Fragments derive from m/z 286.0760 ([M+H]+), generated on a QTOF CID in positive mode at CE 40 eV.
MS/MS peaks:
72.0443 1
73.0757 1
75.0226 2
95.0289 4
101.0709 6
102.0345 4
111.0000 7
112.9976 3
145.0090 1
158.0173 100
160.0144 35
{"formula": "C12H13ClFN3O2", "groups": "amide, lactam, aniline nitrogen, benzene ring, piperazine, aryl fluoride, aryl chloride", "smiles": "O=C1CN(C(=O)CNc2c(F)cccc2Cl)CCN1", "name": "4-{2-[(2-chloro-6-fluorophenyl)amino]acetyl}piperazin-2-one"}
